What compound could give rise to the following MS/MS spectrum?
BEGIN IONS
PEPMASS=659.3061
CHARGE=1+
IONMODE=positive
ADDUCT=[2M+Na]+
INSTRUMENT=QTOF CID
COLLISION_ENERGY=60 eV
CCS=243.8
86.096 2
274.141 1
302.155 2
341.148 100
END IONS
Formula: C17H22N2O4
Smiles: COc1ccc2c(c1)C(C(=O)N1CCOC(C)C1C(N)=O)CC2
